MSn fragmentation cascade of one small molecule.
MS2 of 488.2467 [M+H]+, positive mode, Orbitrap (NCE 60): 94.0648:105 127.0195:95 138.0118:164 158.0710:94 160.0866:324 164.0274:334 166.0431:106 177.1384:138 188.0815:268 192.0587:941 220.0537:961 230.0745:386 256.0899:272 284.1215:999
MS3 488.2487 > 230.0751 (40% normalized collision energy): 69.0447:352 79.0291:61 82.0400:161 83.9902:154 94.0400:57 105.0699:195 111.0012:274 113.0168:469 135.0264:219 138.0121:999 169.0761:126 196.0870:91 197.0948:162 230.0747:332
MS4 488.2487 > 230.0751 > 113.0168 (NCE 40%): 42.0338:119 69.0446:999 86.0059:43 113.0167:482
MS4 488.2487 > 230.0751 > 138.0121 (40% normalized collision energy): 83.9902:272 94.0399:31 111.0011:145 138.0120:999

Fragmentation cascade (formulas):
C28H34N5OS+ -(C16H22N2O)-> C12H12N3S+ -(C8H7N)-> C4H5N2S+
C28H34N5OS+ -(C16H22N2O)-> C12H12N3S+ -(C7H8)-> C5H4N3S+
1. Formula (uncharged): C28H33N5OS
2. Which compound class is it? Organoheterocyclic compounds > Diazinanes > Piperazines
3. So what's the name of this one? 2-{3-[4-(3-METHYLPHENYL)PIPERAZINE-1-CARBONYL]PIPERIDIN-1-YL}-3-[(4-METHYLPHENYL)SULFANYL]PYRAZINE
4. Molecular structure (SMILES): Cc1ccc(Sc2nccnc2N2CCCC(C(=O)N3CCN(c4cccc(C)c4)CC3)C2)cc1
